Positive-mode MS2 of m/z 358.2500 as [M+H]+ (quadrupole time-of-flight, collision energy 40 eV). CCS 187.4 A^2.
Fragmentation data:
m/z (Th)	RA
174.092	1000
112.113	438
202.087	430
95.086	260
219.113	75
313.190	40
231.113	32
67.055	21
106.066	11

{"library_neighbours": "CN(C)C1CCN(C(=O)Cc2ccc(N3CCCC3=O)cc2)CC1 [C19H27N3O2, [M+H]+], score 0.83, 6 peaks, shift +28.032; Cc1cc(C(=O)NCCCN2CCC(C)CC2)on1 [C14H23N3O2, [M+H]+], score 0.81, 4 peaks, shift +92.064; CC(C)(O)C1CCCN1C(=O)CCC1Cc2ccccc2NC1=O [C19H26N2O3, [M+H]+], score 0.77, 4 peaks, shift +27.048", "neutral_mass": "357.2416", "formula": "C21H31N3O2", "fragments": "313.190 C19H25N2O2+; 231.113 C13H15N2O2+; 219.113 C12H15N2O2+; 202.087 C12H12NO2+; 174.092 C11H12NO+; 112.113 C7H14N+; 95.086 C7H11+", "neutral_losses": "C2H7N (dimethylamine or ethylamine) to 313.190", "smiles": "C1CCN(c2ccc(CC(=O)NCC3(N(C)C)CCCCC3)cc2)C1=O"}
